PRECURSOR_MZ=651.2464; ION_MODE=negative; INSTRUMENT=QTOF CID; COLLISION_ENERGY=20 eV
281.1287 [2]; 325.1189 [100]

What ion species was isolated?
[2M-H]-
Deduce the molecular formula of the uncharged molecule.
C18H18N2O4
Which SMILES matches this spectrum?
c1cc(-c2cncc(C(=O)N3CCC(C(=O)O)C3)c2)ccc1OC
